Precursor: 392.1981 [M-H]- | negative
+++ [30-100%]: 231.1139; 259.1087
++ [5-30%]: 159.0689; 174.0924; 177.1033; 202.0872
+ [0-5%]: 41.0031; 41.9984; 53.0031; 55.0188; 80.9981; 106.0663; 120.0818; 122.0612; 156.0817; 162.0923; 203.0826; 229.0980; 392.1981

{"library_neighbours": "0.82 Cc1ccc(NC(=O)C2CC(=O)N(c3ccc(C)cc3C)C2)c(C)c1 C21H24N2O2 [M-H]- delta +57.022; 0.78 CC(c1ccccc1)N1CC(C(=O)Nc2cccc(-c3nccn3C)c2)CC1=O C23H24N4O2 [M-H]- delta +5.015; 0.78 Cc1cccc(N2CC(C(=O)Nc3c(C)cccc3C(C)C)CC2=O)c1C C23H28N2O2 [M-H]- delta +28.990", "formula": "C23H27N3O3", "fragments": "259.1087 C14H15N2O3-, 231.1139 C13H15N2O2-, 202.0872 C12H12NO2-, 177.1033 C10H13N2O-, 174.0924 C11H12NO-, 159.0689 C10H9NO-, 53.0031 C3HO-, 41.9984 CNO-", "groups": "amide, lactam, benzene ring", "smiles": "CCc1ccccc1N1CC(C(=O)Nc2ccc(CC(=O)N(C)C)cc2)CC1=O", "instrument": "Orbitrap ID-X, MSn scans merged into one pseudo-MS2", "collision_energy": "NCE 20/30/40/60 merged"}
